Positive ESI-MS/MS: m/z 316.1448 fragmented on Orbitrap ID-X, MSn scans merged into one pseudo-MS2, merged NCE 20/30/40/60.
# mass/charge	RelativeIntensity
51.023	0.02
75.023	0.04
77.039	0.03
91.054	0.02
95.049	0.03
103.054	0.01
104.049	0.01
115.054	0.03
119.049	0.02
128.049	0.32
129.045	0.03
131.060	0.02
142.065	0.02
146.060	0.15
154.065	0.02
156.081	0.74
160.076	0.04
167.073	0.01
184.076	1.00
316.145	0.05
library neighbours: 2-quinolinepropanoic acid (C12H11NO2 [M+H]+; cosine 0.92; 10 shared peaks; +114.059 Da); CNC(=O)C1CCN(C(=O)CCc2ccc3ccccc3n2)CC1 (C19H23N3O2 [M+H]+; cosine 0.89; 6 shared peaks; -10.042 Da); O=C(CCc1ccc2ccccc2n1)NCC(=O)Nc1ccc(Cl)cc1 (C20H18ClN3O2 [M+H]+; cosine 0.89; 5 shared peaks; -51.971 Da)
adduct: [M+H]+
formula: C20H17N3O
fragments: 184.076 C12H10NO+, 156.081 C11H10N+, 128.049 C9H6N+
smiles: O=C(CCc1ccc2ccccc2n1)Nc1cccc2cc[nH]c12
